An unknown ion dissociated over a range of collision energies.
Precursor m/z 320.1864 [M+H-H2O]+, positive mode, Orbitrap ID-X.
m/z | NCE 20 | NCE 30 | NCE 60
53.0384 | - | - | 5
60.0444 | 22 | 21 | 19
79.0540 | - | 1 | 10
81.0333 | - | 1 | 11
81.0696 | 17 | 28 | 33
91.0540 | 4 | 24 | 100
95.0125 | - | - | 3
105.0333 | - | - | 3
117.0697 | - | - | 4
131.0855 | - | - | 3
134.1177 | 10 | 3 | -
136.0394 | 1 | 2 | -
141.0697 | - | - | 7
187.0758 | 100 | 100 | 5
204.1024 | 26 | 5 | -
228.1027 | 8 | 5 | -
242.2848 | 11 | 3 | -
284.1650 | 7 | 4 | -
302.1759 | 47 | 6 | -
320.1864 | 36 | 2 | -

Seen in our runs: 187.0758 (C12H11O2+) tops the low-energy scan, 91.0540 (C7H7+) tops the high-energy scan.
Question: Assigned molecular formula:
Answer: C18H27NO5
Question: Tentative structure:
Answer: CC(C)(O)CC(CO)NC(=O)CC(O)CC(=O)Cc1ccccc1
